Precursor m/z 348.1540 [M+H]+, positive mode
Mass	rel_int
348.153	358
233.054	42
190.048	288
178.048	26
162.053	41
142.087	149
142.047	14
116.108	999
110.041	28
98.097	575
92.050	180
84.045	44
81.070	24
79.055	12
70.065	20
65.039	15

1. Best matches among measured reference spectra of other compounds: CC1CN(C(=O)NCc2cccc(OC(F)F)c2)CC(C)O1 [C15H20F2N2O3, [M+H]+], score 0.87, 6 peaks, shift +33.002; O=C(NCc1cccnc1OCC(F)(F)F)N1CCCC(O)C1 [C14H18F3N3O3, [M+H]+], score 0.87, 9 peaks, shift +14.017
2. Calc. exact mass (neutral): 347.1457
3. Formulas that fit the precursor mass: C18H22FN3OS (-0.1 ppm), C15H20F3N3O3 (+3.0 ppm), C13H25N5O2S2 (+5.1 ppm), C17H27ClFNOS (-5.4 ppm), C15H26FN3OS2 (-9.8 ppm); 61 CHNOPSFCl formulas within 10 ppm
4. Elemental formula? C15H20F3N3O3
5. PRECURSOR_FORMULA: C15H21F3N3O3+
6. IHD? 6
7. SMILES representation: FC(F)(F)COc1ncccc1CNC(=O)N1CC(C)OC(C)C1
8. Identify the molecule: 2,6-dimethyl-N-{[2-(2,2,2-trifluoroethoxy)pyridin-3-yl]methyl}morpholine-4-carboxamide
9. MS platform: Bruker timsTOF Pro 2
10. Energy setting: stepped 20/40/60 eV
11. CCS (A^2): 176.8
